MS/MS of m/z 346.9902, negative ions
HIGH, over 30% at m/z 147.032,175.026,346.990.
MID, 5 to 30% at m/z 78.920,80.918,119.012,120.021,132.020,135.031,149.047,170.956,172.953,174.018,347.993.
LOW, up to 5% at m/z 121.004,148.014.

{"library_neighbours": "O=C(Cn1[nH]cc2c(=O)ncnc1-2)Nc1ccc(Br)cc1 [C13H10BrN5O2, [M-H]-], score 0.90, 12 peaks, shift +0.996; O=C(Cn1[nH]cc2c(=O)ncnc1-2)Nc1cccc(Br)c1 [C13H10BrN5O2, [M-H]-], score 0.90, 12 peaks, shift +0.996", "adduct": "[M-H]-", "formula": "C12H9BrN6O2", "diagnostic_ions": "78.920 = bromide", "groups": "amide; pyridine; pyrazole; pyrimidine; aryl bromide", "smiles": "O=C(Cn1[nH]cc2c(=O)ncnc1-2)Nc1ccc(Br)cn1", "instrument": "Bruker timsTOF Pro 2", "collision_energy": "stepped 20/40/60 eV", "ccs": "172.4"}
